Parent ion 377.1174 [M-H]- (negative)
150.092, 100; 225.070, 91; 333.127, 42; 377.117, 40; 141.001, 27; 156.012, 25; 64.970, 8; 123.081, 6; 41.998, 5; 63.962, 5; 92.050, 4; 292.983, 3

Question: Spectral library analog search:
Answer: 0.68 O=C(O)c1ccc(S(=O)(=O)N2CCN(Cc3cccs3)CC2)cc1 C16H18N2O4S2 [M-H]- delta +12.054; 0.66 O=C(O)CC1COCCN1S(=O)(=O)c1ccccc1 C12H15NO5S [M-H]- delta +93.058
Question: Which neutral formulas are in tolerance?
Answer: C18H22N2O5S (-0.7 ppm), C15H26ClF3O3S (+0.9 ppm), C18H19F5O3 (-2.0 ppm), C11H19F5N6OS (-3.8 ppm), C19H24ClN2O2P (-4.5 ppm); 66 CHNOPSFCl formulas within 5 ppm
Question: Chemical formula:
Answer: C18H22N2O5S
Question: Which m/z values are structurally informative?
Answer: 41.998 = cyanate
Question: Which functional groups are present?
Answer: carboxylic acid; amide; sulfonamide; benzene ring; piperazine
Question: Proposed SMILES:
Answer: c1(S(=O)(=O)N2CCN(C(=O)C3=C(C)CCC3)CC2)ccc(C(=O)O)cc1
Question: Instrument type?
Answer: Orbitrap ID-X
Question: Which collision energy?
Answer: merged NCE 20/30/60
